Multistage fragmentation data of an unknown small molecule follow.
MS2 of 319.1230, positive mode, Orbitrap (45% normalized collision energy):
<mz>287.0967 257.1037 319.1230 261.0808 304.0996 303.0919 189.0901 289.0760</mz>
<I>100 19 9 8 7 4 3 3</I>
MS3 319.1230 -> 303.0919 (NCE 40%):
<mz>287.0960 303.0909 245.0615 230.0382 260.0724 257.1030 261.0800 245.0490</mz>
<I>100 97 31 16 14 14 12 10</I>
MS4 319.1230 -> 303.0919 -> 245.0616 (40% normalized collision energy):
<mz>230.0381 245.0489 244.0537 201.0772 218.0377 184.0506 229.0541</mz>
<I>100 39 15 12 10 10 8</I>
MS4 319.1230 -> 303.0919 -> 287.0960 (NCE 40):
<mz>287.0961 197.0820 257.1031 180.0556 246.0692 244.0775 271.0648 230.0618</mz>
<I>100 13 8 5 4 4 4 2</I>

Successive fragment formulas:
C15H19N4O2S+ -(CH4)-> C14H15N4O2S+ -(C2H4NO)-> C12H11N3OS+
C15H19N4O2S+ -(CH4)-> C14H15N4O2S+ -(O)-> C14H15N4OS+
- Identify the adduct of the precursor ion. [M+H]+
- Anyone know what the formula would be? C15H18N4O2S
- Library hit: N-(4-methoxy-3-{[5-methyl-2-(methylsulfanyl)pyrimidin-4-yl]amino}phenyl)acetamide
- Connectivity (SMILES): COc1ccc(NC(C)=O)cc1Nc1nc(SC)ncc1C
